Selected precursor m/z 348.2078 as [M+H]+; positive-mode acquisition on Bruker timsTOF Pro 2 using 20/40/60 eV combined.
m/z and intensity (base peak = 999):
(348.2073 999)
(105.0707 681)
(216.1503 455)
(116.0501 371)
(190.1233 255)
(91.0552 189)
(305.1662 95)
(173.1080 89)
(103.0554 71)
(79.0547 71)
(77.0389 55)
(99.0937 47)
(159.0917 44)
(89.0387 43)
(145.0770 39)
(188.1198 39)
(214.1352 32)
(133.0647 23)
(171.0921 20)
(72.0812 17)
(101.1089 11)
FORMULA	C22H25N3O
SMILES	N#Cc1ccc(CN2CCCN(C(=O)CCc3ccccc3)CC2)cc1
